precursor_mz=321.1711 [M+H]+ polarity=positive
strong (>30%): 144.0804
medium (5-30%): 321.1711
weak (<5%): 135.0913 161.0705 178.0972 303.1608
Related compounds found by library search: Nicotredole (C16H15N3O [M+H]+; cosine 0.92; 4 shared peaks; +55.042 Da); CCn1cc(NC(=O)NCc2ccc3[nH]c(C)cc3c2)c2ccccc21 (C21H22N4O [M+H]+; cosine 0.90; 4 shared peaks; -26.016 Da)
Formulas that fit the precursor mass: C19H20N4O (+0.4 ppm), C11H21F5N4O (+0.8 ppm), C9H18F2N10O (+1.6 ppm); 14 CHNOPSFCl formulas within 5 ppm
Provide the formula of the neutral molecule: C19H20N4O
double_bond_equivalents: 12
Structural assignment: O=C(NCCc1c[nH]c2ccccc12)c1ncnc2c1CCCC2
What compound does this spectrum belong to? N-[2-(1H-Indol-3-yl)ethyl]-5,6,7,8-tetrahydroquinazoline-4-carboxamide
Which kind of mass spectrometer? Orbitrap ID-X
Energy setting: NCE 30
